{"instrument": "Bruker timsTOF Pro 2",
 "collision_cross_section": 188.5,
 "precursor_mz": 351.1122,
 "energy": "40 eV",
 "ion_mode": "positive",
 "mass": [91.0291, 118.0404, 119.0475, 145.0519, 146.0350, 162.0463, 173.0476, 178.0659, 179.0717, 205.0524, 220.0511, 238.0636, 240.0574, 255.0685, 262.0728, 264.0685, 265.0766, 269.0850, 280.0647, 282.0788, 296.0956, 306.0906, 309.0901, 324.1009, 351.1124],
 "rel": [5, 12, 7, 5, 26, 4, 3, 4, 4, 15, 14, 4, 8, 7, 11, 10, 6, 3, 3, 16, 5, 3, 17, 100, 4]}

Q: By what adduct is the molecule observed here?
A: [M+H]+
Q: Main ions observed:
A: 282.0788 C14H9FN5O+; 264.0685 C14H7FN5+; 262.0728 C14H8N5O+; 205.0524 C9H6FN4O+; 179.0717 C8H8FN4+; 173.0476 C8H5N4O+; 162.0463 C8H5FN3+; 91.0291 C5H3N2+
Q: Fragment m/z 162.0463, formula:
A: C8H5FN3+
Q: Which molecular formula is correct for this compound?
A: C16H11FN8O
Q: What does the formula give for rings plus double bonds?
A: 15
Q: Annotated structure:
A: O=C(Nc1ccc(F)c(-c2nc[nH]n2)c1)c1ccnc(-n2cncn2)c1
